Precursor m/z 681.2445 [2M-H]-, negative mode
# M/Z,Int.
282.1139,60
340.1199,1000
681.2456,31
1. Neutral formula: C19H19NO5
2. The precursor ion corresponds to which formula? C38H37N2O10-
3. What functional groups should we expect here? carboxylic acid; amide; benzene ring
4. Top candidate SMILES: c1cc(C(=O)NC2COc3cccc(C)c3C2)ccc1OCC(=O)O
5. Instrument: Bruker timsTOF Pro 2
6. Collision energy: 20 eV
7. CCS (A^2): 250.7
